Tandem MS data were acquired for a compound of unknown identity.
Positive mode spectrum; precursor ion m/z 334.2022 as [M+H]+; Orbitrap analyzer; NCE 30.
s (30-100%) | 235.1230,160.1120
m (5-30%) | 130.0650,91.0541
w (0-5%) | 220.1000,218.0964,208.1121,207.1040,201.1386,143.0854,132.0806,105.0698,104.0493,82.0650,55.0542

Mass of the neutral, [M+H]+ basis: 334.2022 - 1.0073 = 333.1949 Da
9 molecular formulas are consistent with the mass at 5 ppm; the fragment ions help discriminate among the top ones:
C20H23N5 -1.3 ppm, 100%
C19H27NO4 +2.7 ppm, 54%
C17H24FN5O -4.7 ppm, 56%
C20H23N5 is favoured by the fragmentation data (-1.3 ppm; RDBE 12).
My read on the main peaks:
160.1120 C11H14N+, loss of C9H10N4
132.0806 C9H10N+, loss of C11H14N4
130.0650 C9H8N+, loss of C11H16N4
91.0541 C7H7+, loss of C13H17N5; benzyl/tropylium
We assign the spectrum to N-benzylidene-N-{1-[1-(2,6-dimethylphenyl)-1H-tetraazol-5-yl]-1-methylpropyl}amine, formula C20H23N5, SMILES CCC(C)(N=Cc1ccccc1)c1nnnn1-c1c(C)cccc1C.
